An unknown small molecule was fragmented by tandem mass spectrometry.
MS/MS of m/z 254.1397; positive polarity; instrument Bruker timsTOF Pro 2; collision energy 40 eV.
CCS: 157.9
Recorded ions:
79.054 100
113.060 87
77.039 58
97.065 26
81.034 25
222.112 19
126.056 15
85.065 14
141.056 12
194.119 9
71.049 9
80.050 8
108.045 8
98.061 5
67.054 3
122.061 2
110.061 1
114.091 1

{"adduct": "[M+H]+", "fragments": "222.112 C12H16NO3+; 126.056 C6H8NO2+; 113.060 C6H9O2+; 97.065 C6H9O+; 85.065 C5H9O+; 81.034 C5H5O+; 79.054 C6H7+; 77.039 C6H5+", "neutral_losses": "CH4O (methanol) to 222.112", "formula": "C13H19NO4", "rdbe": "5", "smiles": "C1CC2OC1CC2NC(=O)C1CCC1C(=O)OC"}
